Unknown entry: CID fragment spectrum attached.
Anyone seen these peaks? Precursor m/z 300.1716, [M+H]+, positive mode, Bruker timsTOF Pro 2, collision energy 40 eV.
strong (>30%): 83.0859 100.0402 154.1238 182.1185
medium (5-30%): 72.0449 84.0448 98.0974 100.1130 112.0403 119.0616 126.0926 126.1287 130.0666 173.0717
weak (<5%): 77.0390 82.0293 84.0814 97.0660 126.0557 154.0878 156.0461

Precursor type [M+H]+; M(neutral) = 300.1716 - 1.0073 = 299.1643 Da.
My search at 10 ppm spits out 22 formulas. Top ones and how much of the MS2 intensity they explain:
C14H22FN3O3 -0.7 ppm, 79%
C15H26NO3P -2.4 ppm, 77%
C16H26ClNO2 -3.0 ppm, 77%
C17H21N3O2 +3.2 ppm, 81%
C14H25N3O2S -8.1 ppm, 79%
C17H21N3O2 explains the most fragment signal, so it is taken as the formula (+3.2 ppm, 9 rings plus double bonds).
Main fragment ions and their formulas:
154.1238 C9H16NO+, loss of C8H6N2O
126.0926 C7H12NO+, loss of C10H10N2O
100.1130 C6H14N+, loss of C11H8N2O2
98.0974 C6H12N+, loss of C11H10N2O2
83.0859 C6H11+, loss of C11H11N3O2
Putative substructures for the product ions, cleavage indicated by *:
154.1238 *CCC(=O)N1CCC(C)(C)C1
126.0926 *C(=O)N1CCC(C)(C)C1
100.1130 *N1CCC(C)(C)C1
98.0974 *N1CCC(C)(C)C1
Name: 1-(3,3-dimethylpyrrolidin-1-yl)-3-(3-phenyl-1,2,4-oxadiazol-5-yl)propan-1-one; Formula: C17H21N3O2; SMILES: C1CN(C(=O)CCc2nc(-c3ccccc3)no2)CC1(C)C
